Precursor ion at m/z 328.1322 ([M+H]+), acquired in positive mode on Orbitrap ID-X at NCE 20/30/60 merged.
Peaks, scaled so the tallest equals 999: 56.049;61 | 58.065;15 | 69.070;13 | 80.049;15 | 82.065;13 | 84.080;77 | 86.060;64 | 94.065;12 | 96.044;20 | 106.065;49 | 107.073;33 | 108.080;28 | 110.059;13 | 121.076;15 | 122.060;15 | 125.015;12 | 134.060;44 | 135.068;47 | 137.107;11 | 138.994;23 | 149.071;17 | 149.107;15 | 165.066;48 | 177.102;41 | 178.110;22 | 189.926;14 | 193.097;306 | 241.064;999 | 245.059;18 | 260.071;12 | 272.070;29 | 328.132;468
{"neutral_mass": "327.1253", "formula": "C14H21N3O4S", "name": "2-ETHYL-8-(MORPHOLINE-4-SULFONYL)-1H,2H,3H,4H,5H-PYRROLO[1,2-A][1,4]DIAZEPIN-1-ONE", "smiles": "CCN1CCCn2cc(S(=O)(=O)N3CCOCC3)cc2C1=O"}
